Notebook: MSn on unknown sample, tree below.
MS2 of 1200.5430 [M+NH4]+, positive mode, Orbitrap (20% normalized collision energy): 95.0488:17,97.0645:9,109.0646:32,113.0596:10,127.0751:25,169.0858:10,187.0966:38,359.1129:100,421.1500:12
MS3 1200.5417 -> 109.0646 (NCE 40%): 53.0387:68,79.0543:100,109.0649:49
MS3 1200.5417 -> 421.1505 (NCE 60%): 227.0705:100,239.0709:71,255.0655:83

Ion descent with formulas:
C57H86NO26+ -(C50H77NO25)-> C7H9O+
Question: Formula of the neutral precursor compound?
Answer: C57H82O26
Question: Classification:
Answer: Carbohydrates and carbohydrate conjugates
Question: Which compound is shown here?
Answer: chromomycin a3
Question: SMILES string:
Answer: COC(C(=O)C(O)C(C)O)C1Cc2cc3cc(OC4CC(OC5CC(O)C(OC)C(C)O5)C(OC(C)=O)C(C)O4)c(C)c(O)c3c(O)c2C(=O)C1OC1CC(OC2CC(OC3CC(C)(O)C(OC(C)=O)C(C)O3)C(O)C(C)O2)C(O)C(C)O1
Question: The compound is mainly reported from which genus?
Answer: Streptomyces
